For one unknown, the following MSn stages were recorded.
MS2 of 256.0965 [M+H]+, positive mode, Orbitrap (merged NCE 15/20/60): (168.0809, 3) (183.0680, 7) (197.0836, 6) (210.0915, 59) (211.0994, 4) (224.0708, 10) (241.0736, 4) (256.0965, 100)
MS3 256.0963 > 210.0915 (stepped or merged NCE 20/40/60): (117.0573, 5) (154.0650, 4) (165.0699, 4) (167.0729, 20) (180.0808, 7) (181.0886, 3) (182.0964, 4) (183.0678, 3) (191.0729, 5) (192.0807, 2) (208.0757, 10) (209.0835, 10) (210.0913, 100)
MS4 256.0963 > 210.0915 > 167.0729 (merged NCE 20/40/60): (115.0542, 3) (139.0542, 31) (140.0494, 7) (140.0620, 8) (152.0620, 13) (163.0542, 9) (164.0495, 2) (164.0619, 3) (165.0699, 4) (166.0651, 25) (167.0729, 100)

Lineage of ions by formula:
C15H14NO3+ -(CH2O2)-> C14H12NO+ -(C2H3O)-> C12H9N+
FORMULA	C15H13NO3
CLASS	Benzopyrans / 1-benzopyrans
SMILES	CC(C(=O)O)c1ccc2c(c1)Cc1cccnc1O2
NAME	pranoprofen
